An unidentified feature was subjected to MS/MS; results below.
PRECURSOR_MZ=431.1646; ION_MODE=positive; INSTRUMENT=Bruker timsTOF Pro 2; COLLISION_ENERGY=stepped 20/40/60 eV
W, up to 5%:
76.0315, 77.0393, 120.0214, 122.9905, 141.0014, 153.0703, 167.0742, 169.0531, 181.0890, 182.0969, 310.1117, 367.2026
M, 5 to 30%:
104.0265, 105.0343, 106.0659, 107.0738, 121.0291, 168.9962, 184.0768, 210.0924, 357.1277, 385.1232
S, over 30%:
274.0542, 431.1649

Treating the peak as [M+H]+ leaves a neutral of 431.1646 - 1.0073 = 430.1573 Da.
Mass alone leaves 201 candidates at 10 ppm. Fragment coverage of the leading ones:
C22H24ClFN4O2 +0.3 ppm, 98%
C23H28ClN2O2P -0.9 ppm, 98%
C22H26N2O5S +2.5 ppm, 100%
C22H24ClFN4O2 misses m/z 141.0014; C22H26N2O5S gets it as C6H5O2S+.
Selected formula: C22H26N2O5S (error +2.5 ppm, RDBE 11).
Formulas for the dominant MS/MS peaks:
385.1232 C20H21N2O4S+, loss of ethanol (C2H6O)
357.1277 C19H21N2O3S+, loss of C3H6O2
274.0542 C14H12NO3S+, loss of C8H15NO2
184.0768 C12H10NO+, loss of C10H17NO4S
168.9962 C7H5O3S+, loss of C15H22N2O2
107.0738 C7H9N+, loss of C15H18NO5S
106.0659 C7H8N+, loss of C15H19NO5S
105.0343 C7H5O+, loss of C15H22N2O4S; benzoyl
104.0265 C7H4O+, loss of C15H23N2O4S
Fragmentation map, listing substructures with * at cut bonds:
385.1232 *C(=O)C1CCN(C(=O)c2cccc(S(=O)(=O)N(C)c3ccccc3)c2)CC1
357.1277 *C1CCN(C(=O)c2cccc(S(=O)(=O)N(C)c3ccccc3)c2)CC1
274.0542 *C(=O)c1cccc(S(=O)(=O)N(C)c2ccccc2)c1
184.0768 *c1cccc(C(=O)N2CCC(*)CC2)c1
With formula C22H26N2O5S, the structure that explains the spectrum is O=S(=O)(c1cccc(C(=O)N2CCC(C(=O)OCC)CC2)c1)N(C)c1ccccc1.
